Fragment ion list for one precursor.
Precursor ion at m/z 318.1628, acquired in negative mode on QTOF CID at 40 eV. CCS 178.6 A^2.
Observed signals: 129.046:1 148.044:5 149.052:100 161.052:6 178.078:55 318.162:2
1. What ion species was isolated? [M-H]-
2. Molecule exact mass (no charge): 319.1696
3. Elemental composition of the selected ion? C17H21FN3O2-
4. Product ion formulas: 178.078 C9H9FN3-; 161.052 C9H6FN2-; 149.052 C8H6FN2-
5. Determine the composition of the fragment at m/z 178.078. C9H9FN3-
6. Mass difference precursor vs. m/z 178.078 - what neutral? C8H12O2
7. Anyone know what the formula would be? C17H22FN3O2
8. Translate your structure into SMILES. CC1(C)CC(C(=O)NCCc2nc3cc(F)ccc3[nH]2)CCO1
